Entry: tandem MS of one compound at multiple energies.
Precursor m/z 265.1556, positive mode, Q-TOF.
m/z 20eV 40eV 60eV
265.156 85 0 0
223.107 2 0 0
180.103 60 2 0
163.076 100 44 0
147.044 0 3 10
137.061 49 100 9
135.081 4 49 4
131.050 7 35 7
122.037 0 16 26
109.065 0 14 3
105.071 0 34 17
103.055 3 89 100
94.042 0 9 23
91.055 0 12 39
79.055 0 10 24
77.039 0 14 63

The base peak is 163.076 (C10H11O2+) when the collision energy is low and 103.055 (C8H7+) when it is high.
What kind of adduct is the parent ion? [M+H]+
Identify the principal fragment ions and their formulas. 180.103 C10H14NO2+, 163.076 C10H11O2+, 147.044 C9H7O2+, 137.061 C8H9O2+, 135.081 C9H11O+, 131.050 C9H7O+, 122.037 C7H6O2+, 109.065 C7H9O+
Neutral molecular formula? C14H20N2O3
Candidate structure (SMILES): COc1cccc2c1OCC(NC(=O)NC(C)C)C2
